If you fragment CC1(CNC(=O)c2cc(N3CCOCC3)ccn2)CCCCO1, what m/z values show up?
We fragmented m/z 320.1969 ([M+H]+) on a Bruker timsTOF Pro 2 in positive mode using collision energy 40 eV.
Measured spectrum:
163.087=100 208.108=21 95.086=7 190.098=7 191.082=5 320.196=4 113.096=4 302.186=3 135.087=3 220.108=3 181.097=2 67.054=2
Ion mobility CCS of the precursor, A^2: 181.9
